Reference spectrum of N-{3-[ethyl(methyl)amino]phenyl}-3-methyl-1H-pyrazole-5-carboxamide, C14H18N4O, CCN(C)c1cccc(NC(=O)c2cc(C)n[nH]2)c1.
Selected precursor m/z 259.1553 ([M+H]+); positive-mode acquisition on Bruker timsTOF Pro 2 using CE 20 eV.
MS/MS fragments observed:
- add_peak(109.0400, 574) [C5H5N2O+]
- add_peak(123.0920, 35) [C7H11N2+]
- add_peak(149.1077, 31) [C9H13N2+]
- add_peak(151.1234, 599) [C9H15N2+]
- add_peak(215.1298, 108) [C12H15N4+]
- add_peak(230.1167, 241) [C12H14N4O+]
- add_peak(231.1227, 121) [C12H15N4O+]
- add_peak(241.1449, 26) [C14H17N4+]
- add_peak(244.1325, 39) [C13H16N4O+]
- add_peak(259.1558, 999) [C14H19N4O+]
